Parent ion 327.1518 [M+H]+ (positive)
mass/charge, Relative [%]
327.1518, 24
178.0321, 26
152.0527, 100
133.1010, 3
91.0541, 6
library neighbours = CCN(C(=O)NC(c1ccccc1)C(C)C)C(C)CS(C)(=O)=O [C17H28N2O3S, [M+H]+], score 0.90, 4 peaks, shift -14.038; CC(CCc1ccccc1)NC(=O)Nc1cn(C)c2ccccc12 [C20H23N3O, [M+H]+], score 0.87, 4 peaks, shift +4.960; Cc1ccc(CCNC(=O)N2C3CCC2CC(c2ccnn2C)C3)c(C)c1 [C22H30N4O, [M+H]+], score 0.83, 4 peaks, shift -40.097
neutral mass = 326.1453
candidate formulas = C18H24ClFO2 (-1.1 ppm), C19H22N2OS (-2.3 ppm), C12H19FN8S (+2.4 ppm), C13H27ClN2O3S (+4.4 ppm), C12H27N2O4PS (+4.9 ppm); 23 CHNOPSFCl formulas within 5 ppm
formula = C19H22N2OS
fragments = 178.0321 C9H8NOS+; 152.0527 C8H10NS+; 91.0541 C7H7+
groups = amide, benzene ring, thiophene
smiles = CCn1c(C(=O)NC(C)CCc2ccccc2)cc2sccc21
name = 4-ETHYL-N-(4-PHENYLBUTAN-2-YL)-4H-THIENO[3,2-B]PYRROLE-5-CARBOXAMIDE
instrument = Orbitrap ID-X
collision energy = 20% (normalized)
